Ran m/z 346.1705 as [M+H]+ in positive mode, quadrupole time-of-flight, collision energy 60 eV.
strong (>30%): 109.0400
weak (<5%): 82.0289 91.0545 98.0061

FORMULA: C17H23N5OS
FRAGMENTS: 109.0400 C5H5N2O+, 98.0061 C4H4NS+
SMILES: c1(CN(C)C2CC23CCN(C(=O)c2cnn(C)c2)CC3)nccs1
